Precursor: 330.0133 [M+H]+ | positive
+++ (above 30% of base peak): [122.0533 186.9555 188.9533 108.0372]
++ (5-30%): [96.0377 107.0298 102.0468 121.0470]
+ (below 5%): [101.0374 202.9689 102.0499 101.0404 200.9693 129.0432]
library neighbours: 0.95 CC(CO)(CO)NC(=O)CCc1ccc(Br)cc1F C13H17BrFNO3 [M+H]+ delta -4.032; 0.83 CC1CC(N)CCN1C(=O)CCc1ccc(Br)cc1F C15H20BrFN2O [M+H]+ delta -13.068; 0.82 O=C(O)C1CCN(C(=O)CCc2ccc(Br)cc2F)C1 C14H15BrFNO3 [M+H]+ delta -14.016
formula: C13H13BrFNO3
fragments: 186.9555 C7H5BrF+; 122.0533 C8H7F+; 121.0470 C8H6F+; 108.0372 C7H5F+; 107.0298 C7H4F+; 102.0468 C8H6+; 96.0377 C6H5F+
rdbe: 7
smiles: C1(NC(=O)CCc2ccc(Br)cc2F)(C(=O)O)CC1
instrument: Bruker timsTOF Pro 2
collision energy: 60 eV
ccs: 161.0
